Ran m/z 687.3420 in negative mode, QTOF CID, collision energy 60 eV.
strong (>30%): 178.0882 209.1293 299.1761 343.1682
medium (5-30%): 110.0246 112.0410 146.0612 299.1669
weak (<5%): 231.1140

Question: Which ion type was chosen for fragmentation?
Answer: [2M-H]-
Question: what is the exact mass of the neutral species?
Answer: 344.1736
Question: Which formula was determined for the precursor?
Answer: C38H47N4O8-
Question: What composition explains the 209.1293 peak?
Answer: C11H17N2O2-
Question: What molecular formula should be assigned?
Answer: C19H24N2O4
Question: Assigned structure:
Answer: CN(Cc1ccc(C(=O)O)cc1)C(=O)C1CC(=O)N(C2CCCC2)C1
